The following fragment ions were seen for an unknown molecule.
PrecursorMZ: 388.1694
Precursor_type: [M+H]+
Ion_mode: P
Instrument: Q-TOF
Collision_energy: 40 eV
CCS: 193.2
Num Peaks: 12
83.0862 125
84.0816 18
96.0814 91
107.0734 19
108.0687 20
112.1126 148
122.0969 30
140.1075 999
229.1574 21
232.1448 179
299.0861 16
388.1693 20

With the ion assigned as [M+H]+, the free molecule has mass 388.1694 - 1.0073 = 387.1621.
Accurate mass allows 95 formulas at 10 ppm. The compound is C20H25N3O3S (+1.2 ppm, 10 rings plus double bonds).
Peak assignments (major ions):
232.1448 C13H18N3O+, loss of C7H8O2S
140.1075 C8H14NO+, loss of C12H12N2O2S
122.0969 C8H12N+, loss of C12H14N2O3S
112.1126 C7H14N+, loss of C13H12N2O3S
96.0814 C6H10N+, loss of C14H16N2O3S
83.0862 C6H11+, loss of C14H15N3O3S
Substructure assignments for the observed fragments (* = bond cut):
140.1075 *C(=O)C1CCN(C)C(C)C1
112.1126 *C1CCN(C)C(C)C1
Final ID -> CC1CC(C(=O)Nc2cccc(NS(=O)(=O)c3ccccc3)c2)CCN1C | C20H25N3O3S
